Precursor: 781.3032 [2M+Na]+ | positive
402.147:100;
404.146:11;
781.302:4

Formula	C18H25N3O4S
Instrument	Bruker timsTOF Pro 2
Collision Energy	20 eV
Ccs	276.7
